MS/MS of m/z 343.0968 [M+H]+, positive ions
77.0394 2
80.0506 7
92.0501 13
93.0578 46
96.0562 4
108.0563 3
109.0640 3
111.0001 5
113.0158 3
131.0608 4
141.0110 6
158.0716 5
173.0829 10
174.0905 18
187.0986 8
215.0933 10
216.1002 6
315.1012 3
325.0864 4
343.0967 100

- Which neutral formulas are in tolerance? C8H19F4N4O2PS (-2.1 ppm), C17H15ClN4O2 (+3.4 ppm), C14H19Cl2F3N2 (+5.2 ppm), C9H19ClN6O4S (+5.3 ppm); 101 CHNOPSFCl formulas within 10 ppm
- Identify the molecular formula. C17H15ClN4O2
- From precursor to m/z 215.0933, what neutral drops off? C6H5ClO
- Structure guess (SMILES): c1cc(NC(=O)COc2ccc(Cl)cc2)nn1Cc1ccncc1
- Name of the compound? 2-(4-chlorophenoxy)-N-{1-[(pyridin-4-yl)methyl]-1H-pyrazol-3-yl}acetamide
- MS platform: Bruker timsTOF Pro 2
- CE: 20/40/60 eV combined
- CCS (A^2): 173.5
